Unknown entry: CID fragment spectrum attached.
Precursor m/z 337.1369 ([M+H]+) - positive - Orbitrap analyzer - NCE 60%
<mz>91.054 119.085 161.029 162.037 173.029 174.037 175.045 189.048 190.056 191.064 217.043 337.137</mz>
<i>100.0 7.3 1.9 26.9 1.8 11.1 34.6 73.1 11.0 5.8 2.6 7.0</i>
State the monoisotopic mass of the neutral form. 336.1296. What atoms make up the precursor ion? C20H21N2OS+. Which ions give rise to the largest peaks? 189.048 C10H9N2S+, 175.045 C10H9NS+, 91.054 C7H7+. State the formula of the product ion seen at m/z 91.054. C7H7+. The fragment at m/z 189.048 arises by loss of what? C10H12O. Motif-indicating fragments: 91.054 = benzyl/tropylium. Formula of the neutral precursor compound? C20H20N2OS. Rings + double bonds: 12. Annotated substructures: amide, benzene ring, pyridine, thiophene. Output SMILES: CCC(C(=O)NCc1ccnc(-c2cccs2)c1)c1ccccc1.
